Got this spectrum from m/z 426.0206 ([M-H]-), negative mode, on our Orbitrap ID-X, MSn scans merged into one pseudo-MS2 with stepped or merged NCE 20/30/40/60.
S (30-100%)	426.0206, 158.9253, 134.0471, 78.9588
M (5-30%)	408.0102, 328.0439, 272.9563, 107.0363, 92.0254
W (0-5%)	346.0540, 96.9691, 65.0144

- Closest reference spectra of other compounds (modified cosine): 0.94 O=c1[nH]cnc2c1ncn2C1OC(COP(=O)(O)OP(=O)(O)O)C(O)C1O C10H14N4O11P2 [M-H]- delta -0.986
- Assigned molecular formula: C10H15N5O10P2
- Write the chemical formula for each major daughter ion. 408.0102 C10H12N5O9P2-, 328.0439 C10H11N5O6P-, 272.9563 C5H7O9P2-, 158.9253 HO6P2-, 134.0471 C5H4N5-, 78.9588 O3P-
- What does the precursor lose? H2O (water) to 408.0102, H3O4P (phosphoric acid) to 328.0439
- What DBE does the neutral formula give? 7
- Can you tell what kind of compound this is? Purine ribonucleotides
- Biosynthetic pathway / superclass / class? Carbohydrates > Nucleosides
- What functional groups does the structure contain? alcohol; phosphate; imidazole; pyrimidine
- Enter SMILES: C(OP(=O)(O)OP(=O)(O)O)C1OC(n2cnc3c(N)ncnc32)C(O)C1O
- What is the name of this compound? Adenosine 5'-diphosphate
- Where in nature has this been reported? Arabidopsis thaliana, Homo sapiens and 2 more
